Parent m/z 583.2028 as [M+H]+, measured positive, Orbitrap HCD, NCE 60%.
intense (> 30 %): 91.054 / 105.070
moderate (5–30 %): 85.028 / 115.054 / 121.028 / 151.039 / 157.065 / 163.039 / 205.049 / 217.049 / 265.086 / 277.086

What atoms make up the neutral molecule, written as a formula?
C27H34O14
Which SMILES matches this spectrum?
O=C(CCc1ccccc1)c1c(O)c(C2OC(CO)C(O)C(O)C2O)c(O)c(C2OC(CO)C(O)C(O)C2O)c1O
